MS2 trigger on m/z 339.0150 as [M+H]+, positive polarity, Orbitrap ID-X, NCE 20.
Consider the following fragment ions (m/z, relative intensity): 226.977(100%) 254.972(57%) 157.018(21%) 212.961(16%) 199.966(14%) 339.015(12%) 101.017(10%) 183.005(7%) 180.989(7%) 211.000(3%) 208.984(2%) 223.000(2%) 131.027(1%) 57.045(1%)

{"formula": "C11H10N6OS3", "smiles": "Cn1nnnc1SCC(=O)Nc1nc(-c2cccs2)cs1"}
